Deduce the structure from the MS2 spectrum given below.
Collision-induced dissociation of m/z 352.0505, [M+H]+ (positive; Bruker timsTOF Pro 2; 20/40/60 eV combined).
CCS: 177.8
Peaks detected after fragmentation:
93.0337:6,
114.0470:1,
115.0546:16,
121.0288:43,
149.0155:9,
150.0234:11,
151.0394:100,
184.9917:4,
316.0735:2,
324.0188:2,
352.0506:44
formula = C17H15Cl2NO3
smiles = c1(Cl)cccc(Cl)c1C1(NC(=O)c2occ3c2CCOC3)CC1
name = N-[1-(2,6-dichlorophenyl)cyclopropyl]-4H,6H,7H-furo[3,4-c]pyran-1-carboxamide
